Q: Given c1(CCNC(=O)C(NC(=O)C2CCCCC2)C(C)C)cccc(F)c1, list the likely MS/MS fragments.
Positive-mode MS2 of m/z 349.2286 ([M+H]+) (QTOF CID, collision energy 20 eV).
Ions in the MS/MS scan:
{"peaks": [[72.0814, 30], [83.0861, 3], [111.0812, 2], [123.0611, 3], [140.0876, 16], [182.1548, 88], [210.1498, 100], [239.1557, 2]]}
